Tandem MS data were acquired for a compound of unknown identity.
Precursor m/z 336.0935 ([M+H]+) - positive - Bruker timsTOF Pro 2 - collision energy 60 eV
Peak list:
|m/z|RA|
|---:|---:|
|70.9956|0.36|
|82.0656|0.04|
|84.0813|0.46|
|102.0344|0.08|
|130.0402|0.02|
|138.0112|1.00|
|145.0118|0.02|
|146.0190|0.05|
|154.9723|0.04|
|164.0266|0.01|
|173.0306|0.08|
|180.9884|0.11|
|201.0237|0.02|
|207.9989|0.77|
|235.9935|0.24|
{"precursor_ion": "C16H19ClN3OS+", "fragments": "235.9935 C11H7ClNOS+; 207.9989 C10H7ClNS+; 173.0306 C10H7NS+; 84.0813 C5H10N+; 82.0656 C5H8N+", "formula": "C16H18ClN3OS", "smiles": "O=C(Cc1csc(-c2ccccc2Cl)n1)N1CCCC1CN"}
